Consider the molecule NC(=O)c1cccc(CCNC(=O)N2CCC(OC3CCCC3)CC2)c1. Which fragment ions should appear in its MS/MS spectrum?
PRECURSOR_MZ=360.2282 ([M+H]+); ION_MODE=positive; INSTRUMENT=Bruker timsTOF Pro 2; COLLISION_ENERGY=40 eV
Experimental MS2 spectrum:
m/z = 84.081, 82.065, 128.071, 102.092, 174.055, 148.076, 191.082, 170.154, 131.049, 80.050
relative abundance = 100, 28, 22, 5, 5, 5, 3, 3, 2, 2
ion = C5H10N+, C5H8N+, C6H10NO2+, C5H12NO+, C10H8NO2+, C9H10NO+, C10H11N2O2+, C10H20NO+, C9H7O+, C5H6N+
